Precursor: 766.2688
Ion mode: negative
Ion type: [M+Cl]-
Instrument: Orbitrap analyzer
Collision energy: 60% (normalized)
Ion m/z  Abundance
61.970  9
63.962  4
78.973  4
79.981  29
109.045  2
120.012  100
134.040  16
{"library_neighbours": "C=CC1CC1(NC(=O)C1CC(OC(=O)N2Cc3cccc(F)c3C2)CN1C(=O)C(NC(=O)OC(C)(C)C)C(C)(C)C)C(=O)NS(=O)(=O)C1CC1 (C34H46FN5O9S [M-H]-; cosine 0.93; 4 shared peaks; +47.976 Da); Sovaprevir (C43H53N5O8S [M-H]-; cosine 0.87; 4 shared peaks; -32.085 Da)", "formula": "C35H46FN5O9S", "fragments": "79.981 H2NO2S-, 78.973 HNO2S-, 63.962 O2S-, 61.970 NOS-", "groups": "amide, lactam, sulfonamide, carbamate, benzene ring, pyrrolidine, aryl fluoride", "smiles": "CC(C)(C)OC(=O)NC1CCCCCC=CC2CC2(C(=O)NS(=O)(=O)C2CC2)NC(=O)C2CC(OC(=O)N3Cc4cccc(F)c4C3)CN2C1=O", "name": "Danoprevir"}
